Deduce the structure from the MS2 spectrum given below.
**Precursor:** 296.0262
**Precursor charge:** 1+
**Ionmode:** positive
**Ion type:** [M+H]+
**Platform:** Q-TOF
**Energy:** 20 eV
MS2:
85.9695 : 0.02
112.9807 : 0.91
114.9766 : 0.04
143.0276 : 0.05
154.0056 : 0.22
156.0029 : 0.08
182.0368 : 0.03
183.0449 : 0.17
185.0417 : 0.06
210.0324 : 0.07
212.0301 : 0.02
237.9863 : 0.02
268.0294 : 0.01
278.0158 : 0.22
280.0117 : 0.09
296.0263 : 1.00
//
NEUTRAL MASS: 295.0182
PRECURSOR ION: C12H11ClN3O2S+
FRAGMENTS: 278.0158 C12H9ClN3OS+, 154.0056 C7H5ClNO+, 112.9807 C3HN2OS+
NEUTRAL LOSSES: H2O (water) to 278.0158
FORMULA: C12H10ClN3O2S
RDBE: 9
GROUPS: amide, benzene ring, aryl chloride
SMILES: n1cc(C(=O)N2CC(C)Oc3c(Cl)cccc32)ns1
